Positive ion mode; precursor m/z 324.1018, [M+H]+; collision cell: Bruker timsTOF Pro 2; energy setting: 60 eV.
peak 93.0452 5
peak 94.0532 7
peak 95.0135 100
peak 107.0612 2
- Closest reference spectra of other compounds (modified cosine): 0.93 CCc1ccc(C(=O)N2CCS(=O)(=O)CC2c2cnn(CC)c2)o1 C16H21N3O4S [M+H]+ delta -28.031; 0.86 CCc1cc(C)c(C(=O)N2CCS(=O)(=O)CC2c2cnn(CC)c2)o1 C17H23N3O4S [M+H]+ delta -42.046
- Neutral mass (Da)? 323.0940
- Formula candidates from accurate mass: C14H17N3O4S (+1.7 ppm), C14H18ClN5S (-8.1 ppm), C10H10F5N7 (+8.5 ppm); 63 CHNOPSFCl formulas within 10 ppm
- What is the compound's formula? C14H17N3O4S
- Assigned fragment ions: 95.0135 C5H3O2+, 94.0532 C5H6N2+, 93.0452 C5H5N2+
- Ring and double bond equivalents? 8
- Give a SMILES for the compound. CCn1cc(C2CS(=O)(=O)CCN2C(=O)c2ccco2)cn1
